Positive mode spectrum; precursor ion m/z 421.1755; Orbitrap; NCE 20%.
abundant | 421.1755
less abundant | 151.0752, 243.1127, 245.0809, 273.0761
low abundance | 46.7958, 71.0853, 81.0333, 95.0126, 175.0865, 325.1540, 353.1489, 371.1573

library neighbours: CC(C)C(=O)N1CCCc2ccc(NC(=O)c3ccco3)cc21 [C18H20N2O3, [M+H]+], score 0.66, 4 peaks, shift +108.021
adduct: [M+H]+
formula: C24H24N2O5
smiles: COc1ccc(CC(=O)Nc2ccc3c(c2)CN(C(=O)c2ccco2)CC3)cc1OC
